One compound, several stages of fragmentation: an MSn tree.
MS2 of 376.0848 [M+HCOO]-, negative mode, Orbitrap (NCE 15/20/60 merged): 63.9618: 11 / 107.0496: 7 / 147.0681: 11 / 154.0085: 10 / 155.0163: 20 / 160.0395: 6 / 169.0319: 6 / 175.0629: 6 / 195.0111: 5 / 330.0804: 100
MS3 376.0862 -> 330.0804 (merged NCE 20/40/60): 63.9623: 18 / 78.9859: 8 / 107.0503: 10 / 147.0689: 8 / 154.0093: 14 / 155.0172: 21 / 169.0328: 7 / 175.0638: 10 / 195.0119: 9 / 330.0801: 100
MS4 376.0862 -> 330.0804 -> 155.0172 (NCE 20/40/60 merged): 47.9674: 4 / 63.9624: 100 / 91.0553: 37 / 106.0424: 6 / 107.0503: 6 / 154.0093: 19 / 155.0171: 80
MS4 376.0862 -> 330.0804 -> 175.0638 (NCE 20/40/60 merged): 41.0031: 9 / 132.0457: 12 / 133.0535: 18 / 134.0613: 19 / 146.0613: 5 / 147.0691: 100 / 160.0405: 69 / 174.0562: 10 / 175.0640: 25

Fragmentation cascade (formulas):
C18H18NO6S- -(CH2O2)-> C17H16NO4S- -(C10H9NO2)-> C7H7O2S-
C18H18NO6S- -(CH2O2)-> C17H16NO4S- -(C7H7O2S)-> C10H9NO2-
FORMULA: C17H17NO4S
SMILES: CC(=O)Nc1ccc(C(=O)CS(=O)(=O)c2ccc(C)cc2)cc1
